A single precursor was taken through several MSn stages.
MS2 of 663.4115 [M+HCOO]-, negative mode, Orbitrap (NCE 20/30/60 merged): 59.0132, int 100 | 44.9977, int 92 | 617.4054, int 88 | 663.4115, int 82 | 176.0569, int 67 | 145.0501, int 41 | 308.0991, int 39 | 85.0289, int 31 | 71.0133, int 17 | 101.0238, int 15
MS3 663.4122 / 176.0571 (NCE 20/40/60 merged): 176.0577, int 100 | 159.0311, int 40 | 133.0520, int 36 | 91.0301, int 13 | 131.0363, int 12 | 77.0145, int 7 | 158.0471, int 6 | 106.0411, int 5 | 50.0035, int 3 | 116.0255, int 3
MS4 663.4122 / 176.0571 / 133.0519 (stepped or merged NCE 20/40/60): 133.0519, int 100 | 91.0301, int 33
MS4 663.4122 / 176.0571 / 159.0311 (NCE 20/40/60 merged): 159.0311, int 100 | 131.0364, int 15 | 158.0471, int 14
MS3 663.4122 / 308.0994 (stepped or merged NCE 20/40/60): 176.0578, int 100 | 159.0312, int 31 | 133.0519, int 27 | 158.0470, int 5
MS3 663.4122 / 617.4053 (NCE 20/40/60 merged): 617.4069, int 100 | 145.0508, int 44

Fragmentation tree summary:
C37H59O10-, minus CH2O2 gives C36H57O8-
Question: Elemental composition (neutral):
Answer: C36H58O8
Question: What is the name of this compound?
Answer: Prosapogenin D
Question: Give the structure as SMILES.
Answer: CC1OC(OC2CCC3(C)C(CCC4(C)C3C=CC3=C5CC(C)(C)CCC5(CO)C(O)CC34C)C2(C)CO)C(O)C(O)C1O
